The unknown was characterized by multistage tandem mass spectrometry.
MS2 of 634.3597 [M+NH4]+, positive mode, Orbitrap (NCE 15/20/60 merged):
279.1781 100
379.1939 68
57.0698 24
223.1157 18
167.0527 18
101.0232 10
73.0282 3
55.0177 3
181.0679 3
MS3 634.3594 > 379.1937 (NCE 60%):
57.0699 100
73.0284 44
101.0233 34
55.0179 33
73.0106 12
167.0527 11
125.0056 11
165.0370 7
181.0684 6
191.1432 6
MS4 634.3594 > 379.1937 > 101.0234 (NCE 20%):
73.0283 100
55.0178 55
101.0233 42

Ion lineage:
C35H56NO5S2+ -(C14H25NOS)-> C21H31O4S+ -(C17H26OS)-> C4H5O3+
Formula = C35H52O5S2
Smiles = CC(C)(Sc1cc(C(C)(C)C)c(O)c(C(C)(C)C)c1)Sc1cc(C(C)(C)C)c(OC(=O)CCC(=O)O)c(C(C)(C)C)c1
Name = Succinobucol
